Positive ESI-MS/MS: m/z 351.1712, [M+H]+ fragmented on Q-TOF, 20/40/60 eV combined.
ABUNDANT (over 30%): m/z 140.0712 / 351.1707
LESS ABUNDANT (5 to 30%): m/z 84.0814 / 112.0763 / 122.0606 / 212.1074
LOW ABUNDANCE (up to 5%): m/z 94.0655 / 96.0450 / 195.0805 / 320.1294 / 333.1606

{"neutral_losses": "H2O (water) to 333.1606, CH5N (methylamine) to 320.1294", "formula": "C21H22N2O3", "smiles": "c1cc(NC(=O)C2CCN(C)C(=O)C2)cc(-c2ccc3c(c2)CCO3)c1", "name": "N-[3-(2,3-dihydro-1-benzofuran-5-yl)phenyl]-1-methyl-2-oxopiperidine-4-carboxamide"}
